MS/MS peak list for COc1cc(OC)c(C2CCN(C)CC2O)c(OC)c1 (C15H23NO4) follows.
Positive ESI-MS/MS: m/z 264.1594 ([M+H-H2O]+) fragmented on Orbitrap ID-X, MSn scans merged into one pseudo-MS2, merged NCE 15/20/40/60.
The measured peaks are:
m/z 42.0336: 8,
m/z 44.0493: 100,
m/z 53.0385: 24,
m/z 70.0649: 30,
m/z 91.0541: 7,
m/z 121.0647: 8,
m/z 122.0361: 11,
m/z 125.0595: 7,
m/z 126.0674: 9,
m/z 151.0752: 8,
m/z 154.0623: 12,
m/z 169.0858: 41,
m/z 181.0859: 34,
m/z 190.0987: 13,
m/z 221.1173: 83,
m/z 264.1597: 47
